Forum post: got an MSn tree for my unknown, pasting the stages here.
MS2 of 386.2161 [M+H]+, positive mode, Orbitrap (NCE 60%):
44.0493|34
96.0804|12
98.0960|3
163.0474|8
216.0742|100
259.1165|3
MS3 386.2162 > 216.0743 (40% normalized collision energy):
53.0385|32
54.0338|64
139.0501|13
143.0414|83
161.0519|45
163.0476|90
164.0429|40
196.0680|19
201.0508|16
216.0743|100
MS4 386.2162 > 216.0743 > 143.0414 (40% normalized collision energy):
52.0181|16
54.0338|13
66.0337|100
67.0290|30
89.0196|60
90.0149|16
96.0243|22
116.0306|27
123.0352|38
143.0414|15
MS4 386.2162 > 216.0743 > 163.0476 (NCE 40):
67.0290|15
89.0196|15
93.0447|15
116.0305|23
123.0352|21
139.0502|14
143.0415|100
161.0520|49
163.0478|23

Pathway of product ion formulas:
C18H27F3N5O+ -(C9H18N2O)-> C9H9F3N3+ -(C3H3N)-> C6H6F3N2+
{"formula": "C18H26F3N5O", "smiles": "O=C(CN1CCC(Nc2cc(C(F)(F)F)ncn2)CC1)N1CCCCCC1"}
